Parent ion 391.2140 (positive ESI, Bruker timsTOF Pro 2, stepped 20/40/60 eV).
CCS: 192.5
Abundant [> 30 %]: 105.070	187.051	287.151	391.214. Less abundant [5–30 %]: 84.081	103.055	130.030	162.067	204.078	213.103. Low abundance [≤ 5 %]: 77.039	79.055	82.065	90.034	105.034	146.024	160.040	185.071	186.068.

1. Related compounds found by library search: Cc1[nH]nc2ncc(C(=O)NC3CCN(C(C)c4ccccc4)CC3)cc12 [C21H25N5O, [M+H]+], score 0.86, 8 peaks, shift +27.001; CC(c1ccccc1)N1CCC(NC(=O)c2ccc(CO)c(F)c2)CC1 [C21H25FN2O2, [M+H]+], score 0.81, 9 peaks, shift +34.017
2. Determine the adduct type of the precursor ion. [M+H]+
3. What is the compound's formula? C23H26N4O2
4. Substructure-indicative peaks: 105.034 = benzoyl, 84.081 = tetrahydropyridinium (piperidine type), 77.039 = phenyl
5. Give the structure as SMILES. o1c(C)nnc1-c1ccccc1C(=O)NC1CCN(C(C)c2ccccc2)CC1
